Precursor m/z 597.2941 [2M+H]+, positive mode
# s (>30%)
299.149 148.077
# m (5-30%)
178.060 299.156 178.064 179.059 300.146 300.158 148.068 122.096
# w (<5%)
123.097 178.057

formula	C16H18N4O2
rdbe	10
smiles	CN(C)c1ccc(C(=O)N2CCc3nc[nH]c(=O)c3C2)cc1
instrument	Bruker timsTOF Pro 2
collision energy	40 eV
ccs	246.7
